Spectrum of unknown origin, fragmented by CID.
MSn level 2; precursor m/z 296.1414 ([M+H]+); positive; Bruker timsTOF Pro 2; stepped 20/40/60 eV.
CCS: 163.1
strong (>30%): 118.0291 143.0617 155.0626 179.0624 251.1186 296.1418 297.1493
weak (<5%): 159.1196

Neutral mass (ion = [M+H]+): 296.1414 - 1.0073 = 295.1341 Da.
23 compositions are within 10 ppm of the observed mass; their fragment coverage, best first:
C14H18FN3O3 +3.1 ppm, 75%
C14H21N3O2S -4.5 ppm, 75%
C16H22ClNO2 +0.7 ppm, 74%
C15H22NO3P +1.3 ppm, 74%
C11H19F2N3O4 -0.8 ppm, 66%
C14H21N3O2S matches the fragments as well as C14H18FN3O3; still, the formula is C14H18FN3O3 (+3.1 ppm, RDBE 7).
Interpretation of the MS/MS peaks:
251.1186 C13H16FN2O2+, loss of formamide (or NH3 + CO) (CH3NO)
179.0624 C9H8FN2O+, loss of C5H11NO2
155.0626 C7H8FN2O+, loss of C7H11NO2
143.0617 C6H8FN2O+, loss of C8H11NO2
118.0291 C7H4NO+, loss of C7H15FN2O2
Substructures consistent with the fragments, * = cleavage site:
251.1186 *C12CCOCC1CN(c1nc(OC)ccc1F)C2
143.0617 *N(*)c1nc(OC)ccc1F
The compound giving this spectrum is (3aR,7aR)-2-(3-fluoro-6-methoxypyridin-2-yl)-octahydropyrano[3,4-c]pyrrole-7a-carboxamide, C14H18FN3O3, SMILES COc1ccc(F)c(N2CC3COCCC3(C(N)=O)C2)n1.
